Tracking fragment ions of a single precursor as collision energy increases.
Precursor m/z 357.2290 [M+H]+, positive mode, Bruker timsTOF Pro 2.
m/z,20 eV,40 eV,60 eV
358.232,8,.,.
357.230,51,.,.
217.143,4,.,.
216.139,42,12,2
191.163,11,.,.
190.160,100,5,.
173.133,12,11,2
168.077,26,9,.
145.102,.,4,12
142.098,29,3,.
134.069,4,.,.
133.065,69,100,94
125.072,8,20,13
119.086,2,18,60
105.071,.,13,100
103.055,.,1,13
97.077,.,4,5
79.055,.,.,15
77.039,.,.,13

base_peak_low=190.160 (C13H20N+); base_peak_high=105.071 (C8H9+)
Q: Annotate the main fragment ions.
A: 216.139 C14H18NO+, 190.160 C13H20N+, 173.133 C13H17+, 168.077 C7H10N3O2+, 145.102 C11H13+, 142.098 C6H12N3O+, 125.072 C6H9N2O+, 119.086 C9H11+
Q: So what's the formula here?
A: C20H28N4O2
Q: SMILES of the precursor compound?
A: Cc1noc(CCCNC(=O)N2CCCCC2c2cccc(C)c2C)n1
